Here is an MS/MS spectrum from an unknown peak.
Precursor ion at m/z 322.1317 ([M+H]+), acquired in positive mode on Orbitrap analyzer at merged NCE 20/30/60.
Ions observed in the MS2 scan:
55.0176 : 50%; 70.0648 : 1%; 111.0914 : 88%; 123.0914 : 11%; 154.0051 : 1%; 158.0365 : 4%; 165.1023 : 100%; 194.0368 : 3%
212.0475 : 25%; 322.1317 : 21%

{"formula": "C16H20ClN3O2", "smiles": "COc1ccc(Cl)cc1NC(=O)CCn1nc(C)c(C)c1C", "name": "N-(5-chloro-2-methoxyphenyl)-3-(3,4,5-trimethyl-1H-pyrazol-1-yl)propanamide"}
